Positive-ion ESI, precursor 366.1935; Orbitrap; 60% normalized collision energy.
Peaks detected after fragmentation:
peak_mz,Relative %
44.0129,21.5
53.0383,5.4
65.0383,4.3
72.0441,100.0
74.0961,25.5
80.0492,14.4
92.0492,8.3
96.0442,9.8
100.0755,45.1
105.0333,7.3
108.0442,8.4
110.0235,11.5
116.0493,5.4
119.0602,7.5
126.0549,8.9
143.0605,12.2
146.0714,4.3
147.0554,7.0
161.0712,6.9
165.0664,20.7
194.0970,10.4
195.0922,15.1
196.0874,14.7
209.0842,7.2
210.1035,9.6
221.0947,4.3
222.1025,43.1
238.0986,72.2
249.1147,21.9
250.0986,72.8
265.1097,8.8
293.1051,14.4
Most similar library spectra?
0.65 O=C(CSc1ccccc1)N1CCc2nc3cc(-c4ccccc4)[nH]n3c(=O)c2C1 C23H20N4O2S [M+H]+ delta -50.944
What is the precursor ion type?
[M+H]+
What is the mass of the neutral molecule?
365.1852
Chemical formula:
C20H23N5O2
Which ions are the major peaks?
250.0986 C15H12N3O+; 238.0986 C14H12N3O+; 72.0441 C3H6NO+
Compound:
N,N-diethyl-9-oxo-2-phenyl-1,5,6,9-tetrahydropyrazolo[1,5-a]pyrido[4,3-d]pyrimidine-7(8H)-carboxamide
Resolved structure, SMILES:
CCN(CC)C(=O)N1CCc2nc3cc(-c4ccccc4)[nH]n3c(=O)c2C1
